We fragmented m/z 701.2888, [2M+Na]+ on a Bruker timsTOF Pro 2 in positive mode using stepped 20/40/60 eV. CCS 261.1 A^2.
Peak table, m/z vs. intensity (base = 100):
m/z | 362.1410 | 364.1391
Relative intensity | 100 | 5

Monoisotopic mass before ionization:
339.1504
From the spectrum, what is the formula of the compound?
C17H25NO4S
